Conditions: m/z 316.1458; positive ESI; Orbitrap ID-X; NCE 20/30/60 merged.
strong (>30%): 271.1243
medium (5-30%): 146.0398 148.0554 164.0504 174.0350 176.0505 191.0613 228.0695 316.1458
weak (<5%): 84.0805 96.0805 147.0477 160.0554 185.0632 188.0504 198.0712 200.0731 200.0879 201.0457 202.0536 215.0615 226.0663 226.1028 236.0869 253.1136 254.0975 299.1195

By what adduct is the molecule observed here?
[M+H]+
What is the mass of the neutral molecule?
315.1383
Annotate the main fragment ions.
271.1243 C16H16FN2O+, 228.0695 C13H9FN2O+, 191.0613 C10H8FN2O+, 176.0505 C10H7FNO+, 174.0350 C10H5FNO+, 148.0554 C9H7FN+, 146.0398 C9H5FN+, 96.0805 C6H10N+
Formula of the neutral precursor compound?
C17H18FN3O2
Rings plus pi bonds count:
10
Annotated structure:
NC(=O)C1(NC(=O)c2cnc3ccc(F)cc3c2)CCCCC1
